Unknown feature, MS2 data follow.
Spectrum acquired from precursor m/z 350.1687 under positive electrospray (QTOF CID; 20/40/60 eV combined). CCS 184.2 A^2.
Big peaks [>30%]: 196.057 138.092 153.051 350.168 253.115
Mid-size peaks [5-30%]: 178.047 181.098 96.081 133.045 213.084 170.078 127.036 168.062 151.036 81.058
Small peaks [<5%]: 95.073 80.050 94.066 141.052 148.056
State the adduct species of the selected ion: [M+H]+
Deduce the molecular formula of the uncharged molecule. C18H21F2N3O2
Top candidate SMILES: CCC(NC(=O)N1CCc2c(F)ccc(F)c2C1)c1c(C)noc1C
